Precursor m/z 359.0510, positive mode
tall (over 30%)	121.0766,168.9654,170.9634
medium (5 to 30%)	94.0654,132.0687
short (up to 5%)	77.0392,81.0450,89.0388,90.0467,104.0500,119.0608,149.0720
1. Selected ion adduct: [M+H]+
2. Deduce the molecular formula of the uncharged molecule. C16H15BrN4O
3. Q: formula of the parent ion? C16H16BrN4O+
4. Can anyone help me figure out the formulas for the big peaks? 168.9654 C7H6Br+, 132.0687 C8H8N2+, 121.0766 C7H9N2+
5. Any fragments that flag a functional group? 77.0392 = phenyl
6. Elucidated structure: c1cccc(Cc2noc(C3CCc4cn[nH]c4C3)n2)c1Br
7. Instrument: Bruker timsTOF Pro 2
8. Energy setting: 40 eV
9. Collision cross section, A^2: 166.8
